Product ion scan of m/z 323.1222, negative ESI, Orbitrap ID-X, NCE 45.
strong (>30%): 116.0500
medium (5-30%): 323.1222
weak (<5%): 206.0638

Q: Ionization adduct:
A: [M-H]-
Q: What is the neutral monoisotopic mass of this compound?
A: 324.1296
Q: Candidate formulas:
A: C19H20N2OS (-0.5 ppm), C11H24N4O3S2 (+1.5 ppm), C16H21FN2O2S (-4.0 ppm); 24 CHNOPSFCl formulas within 5 ppm
Q: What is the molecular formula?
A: C19H20N2OS
Q: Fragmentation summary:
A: 116.0500 C8H6N-
Q: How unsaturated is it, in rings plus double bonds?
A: 11
Q: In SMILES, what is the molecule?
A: O=C(NCC1(c2ccsc2)CCCC1)c1cc2ccccc2[nH]1
